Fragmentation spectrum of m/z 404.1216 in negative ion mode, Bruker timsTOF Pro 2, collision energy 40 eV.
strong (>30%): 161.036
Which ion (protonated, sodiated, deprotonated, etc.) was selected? [M-H]-. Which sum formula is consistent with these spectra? C20H18F3N3O3. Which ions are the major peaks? 161.036 C8H5N2O2-. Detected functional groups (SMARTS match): amide; benzene ring; pyrimidine; trifluoromethyl. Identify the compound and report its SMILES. CN(Cc1ccccc1C(F)(F)F)C(=O)CCn1c(=O)[nH]c(=O)c2ccccc21.
